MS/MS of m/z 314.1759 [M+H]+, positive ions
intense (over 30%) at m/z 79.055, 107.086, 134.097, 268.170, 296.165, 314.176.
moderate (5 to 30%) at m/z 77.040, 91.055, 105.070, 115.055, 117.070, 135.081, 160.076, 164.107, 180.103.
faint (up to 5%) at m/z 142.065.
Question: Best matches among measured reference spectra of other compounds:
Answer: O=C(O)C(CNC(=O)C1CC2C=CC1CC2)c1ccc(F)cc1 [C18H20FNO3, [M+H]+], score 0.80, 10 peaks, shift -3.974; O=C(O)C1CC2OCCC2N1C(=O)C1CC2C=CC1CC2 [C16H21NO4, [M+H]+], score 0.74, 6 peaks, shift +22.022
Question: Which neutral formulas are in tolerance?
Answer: C12H23N7OS (+0.5 ppm), C10H25FN5O3P (+2.3 ppm), C19H23NO3 (+2.7 ppm); 25 CHNOPSFCl formulas within 10 ppm
Question: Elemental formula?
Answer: C19H23NO3
Question: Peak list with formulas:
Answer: 296.165 C19H22NO2+, 268.170 C18H22NO+, 180.103 C10H14NO2+, 134.097 C9H12N+, 117.070 C9H9+, 107.086 C8H11+, 79.055 C6H7+, 77.040 C6H5+
Question: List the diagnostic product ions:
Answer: 77.040 = phenyl
Question: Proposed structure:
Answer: CC(CNC(=O)C1CC2C=CC1CC2)(C(=O)O)c1ccccc1
Question: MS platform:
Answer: Bruker timsTOF Pro 2
Question: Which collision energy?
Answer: stepped 20/40/60 eV
Question: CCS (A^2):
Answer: 171.9
